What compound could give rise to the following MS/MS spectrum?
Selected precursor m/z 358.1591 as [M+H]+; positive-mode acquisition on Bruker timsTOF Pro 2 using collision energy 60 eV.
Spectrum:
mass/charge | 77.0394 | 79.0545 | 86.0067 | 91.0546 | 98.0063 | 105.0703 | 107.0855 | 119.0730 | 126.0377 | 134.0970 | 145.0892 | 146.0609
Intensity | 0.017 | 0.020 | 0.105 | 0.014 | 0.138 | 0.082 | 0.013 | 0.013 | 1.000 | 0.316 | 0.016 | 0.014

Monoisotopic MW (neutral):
357.1511
Which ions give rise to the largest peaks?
134.0970 C9H12N+, 126.0377 C6H8NS+, 86.0067 C3H4NS+
State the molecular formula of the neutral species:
C19H23N3O2S
What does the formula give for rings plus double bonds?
10
Structural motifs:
amide; lactam; benzene ring; thiazole
Which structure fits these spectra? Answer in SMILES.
Cc1cccc(N2CC(C(=O)NC(C)(C)c3nccs3)CC2=O)c1C
What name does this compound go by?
1-(2,3-dimethylphenyl)-5-oxo-N-[2-(1,3-thiazol-2-yl)propan-2-yl]pyrrolidine-3-carboxamide
